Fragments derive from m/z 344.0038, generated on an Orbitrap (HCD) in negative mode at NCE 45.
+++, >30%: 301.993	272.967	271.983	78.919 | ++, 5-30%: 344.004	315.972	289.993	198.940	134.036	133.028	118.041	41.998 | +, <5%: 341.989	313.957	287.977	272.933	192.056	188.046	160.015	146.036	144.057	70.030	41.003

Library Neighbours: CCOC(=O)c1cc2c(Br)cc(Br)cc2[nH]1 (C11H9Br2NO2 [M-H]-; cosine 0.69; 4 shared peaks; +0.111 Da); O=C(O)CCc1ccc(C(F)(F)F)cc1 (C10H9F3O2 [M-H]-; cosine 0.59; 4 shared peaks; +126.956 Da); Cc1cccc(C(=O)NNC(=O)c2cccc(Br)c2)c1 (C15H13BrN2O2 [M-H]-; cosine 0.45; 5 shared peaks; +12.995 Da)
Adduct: [M-H]-
Neutral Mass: 345.0113
Formula: C15H12BrN3O2
Fragments: 315.972 C13H7BrN3O2-, 301.993 C13H9BrN3O-, 272.967 C12H6BrN2O-, 271.983 C12H7BrN3-, 134.036 C6H4N3O-, 118.041 C6H4N3-, 78.919 Br-, 41.998 CNO-
Diagnostic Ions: 78.919 = bromide; 41.998 = cyanate
Smiles: N1(C(=O)c2ccc(Br)cc2)CCC(=O)Nc2ccncc21
